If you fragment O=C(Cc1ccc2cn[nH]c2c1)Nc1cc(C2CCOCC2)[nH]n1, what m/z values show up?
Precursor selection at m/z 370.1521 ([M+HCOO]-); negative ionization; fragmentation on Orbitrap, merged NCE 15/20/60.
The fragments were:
strong (>30%): 324.1467 [C17H18N5O2-] 192.0774 [C9H10N3O2-]
medium (5-30%): 163.0508 [C8H7N2O2-] 162.0668 [C8H8N3O-] 157.0402 [C9H5N2O-] 136.0875 [C7H10N3-] 131.0610 [C8H7N2-]
weak (<5%): 174.0668 [C9H8N3O-]
